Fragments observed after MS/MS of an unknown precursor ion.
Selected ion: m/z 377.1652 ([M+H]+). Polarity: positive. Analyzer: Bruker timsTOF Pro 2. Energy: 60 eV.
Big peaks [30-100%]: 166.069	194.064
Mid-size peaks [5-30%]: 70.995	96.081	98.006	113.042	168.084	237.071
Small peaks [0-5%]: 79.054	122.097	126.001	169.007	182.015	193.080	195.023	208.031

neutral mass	376.1569
precursor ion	C18H25N4O3S+
fragments	194.064 C10H12NOS+; 166.069 C9H12NS+; 98.006 C4H4NS+
formula	C18H24N4O3S
groups	amide, methoxy, pyrrolidine, thiazole
smiles	COC1CC(c2nnc(C)o2)N(C(=O)c2sc(C3CCCC3)nc2C)C1
